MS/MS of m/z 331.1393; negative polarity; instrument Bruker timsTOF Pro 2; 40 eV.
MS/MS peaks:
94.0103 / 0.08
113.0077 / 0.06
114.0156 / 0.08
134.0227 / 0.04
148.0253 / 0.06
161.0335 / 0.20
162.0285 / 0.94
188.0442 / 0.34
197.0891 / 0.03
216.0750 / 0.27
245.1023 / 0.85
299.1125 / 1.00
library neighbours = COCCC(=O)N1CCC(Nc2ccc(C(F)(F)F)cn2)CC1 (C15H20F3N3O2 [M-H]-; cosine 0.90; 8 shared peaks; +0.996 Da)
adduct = [M-H]-
neutral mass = 332.1460
formula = C14H19F3N4O2
fragments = 299.1125 C13H14F3N4O-; 245.1023 C10H12F3N4-; 216.0750 C9H9F3N3-; 188.0442 C7H5F3N3-; 162.0285 C5H3F3N3-; 161.0335 C6H4F3N2-; 148.0253 C5H3F3N2-; 114.0156 C5H2F2N-
smiles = COCCC(=O)N1CCC(Nc2ccc(C(F)(F)F)nn2)CC1
